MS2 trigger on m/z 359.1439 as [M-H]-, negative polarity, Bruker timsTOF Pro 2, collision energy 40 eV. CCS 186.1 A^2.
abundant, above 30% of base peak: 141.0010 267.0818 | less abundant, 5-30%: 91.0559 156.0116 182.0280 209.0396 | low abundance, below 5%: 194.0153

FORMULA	C19H24N2O3S
PRECURSOR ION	C19H23N2O3S-
GROUPS	tertiary amine; sulfonamide; benzene ring; morpholine
NAME	N-[1-(morpholin-4-yl)-3-phenylpropan-2-yl]benzenesulfonamide
SMILES	O=S(=O)(NC(Cc1ccccc1)CN1CCOCC1)c1ccccc1
